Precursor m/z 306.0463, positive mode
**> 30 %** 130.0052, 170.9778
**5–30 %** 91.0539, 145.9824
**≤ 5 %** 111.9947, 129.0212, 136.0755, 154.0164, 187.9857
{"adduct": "[M+H]+", "candidate_formulas": "C14H12ClN3OS (+0.2 ppm), C13H12N3O2PS (+0.8 ppm), C9H15ClF2NO4P (-1.7 ppm); 28 CHNOPSFCl formulas within 5 ppm", "formula": "C14H12ClN3OS", "fragments": "170.9778 C6H4ClN2S+, 129.0212 C5H6ClN2+, 91.0539 C7H7+", "name": "N-(5-chloro-2-pyridinyl)-N'-(phenylacetyl)thiourea", "smiles": "c1cc(NC(=S)NC(=O)Cc2ccccc2)ncc1Cl", "instrument": "Orbitrap ID-X", "collision_energy": "60% (normalized)"}
